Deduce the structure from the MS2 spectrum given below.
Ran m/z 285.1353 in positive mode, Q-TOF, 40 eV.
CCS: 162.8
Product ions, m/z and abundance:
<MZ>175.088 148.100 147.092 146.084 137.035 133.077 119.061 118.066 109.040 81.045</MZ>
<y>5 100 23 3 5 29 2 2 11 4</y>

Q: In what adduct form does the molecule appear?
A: [M+H]+
Q: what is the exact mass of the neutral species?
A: 284.1273
Q: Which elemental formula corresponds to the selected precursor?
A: C15H17N4O2+
Q: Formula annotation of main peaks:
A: 175.088 C10H11N2O+; 148.100 C9H12N2+; 147.092 C9H11N2+; 133.077 C8H9N2+; 109.040 C5H5N2O+
Q: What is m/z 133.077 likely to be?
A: C8H9N2+
Q: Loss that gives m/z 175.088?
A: C5H6N2O
Q: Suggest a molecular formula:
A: C15H16N4O2
Q: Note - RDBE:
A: 10
Q: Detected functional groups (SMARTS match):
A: amide; methoxy; aniline nitrogen; benzene ring
Q: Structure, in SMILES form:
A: COc1ccc(C(=O)N2CCN(C)c3ccccc32)nn1
Q: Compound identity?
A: 1-(6-methoxypyridazine-3-carbonyl)-4-methyl-1,2,3,4-tetrahydroquinoxaline
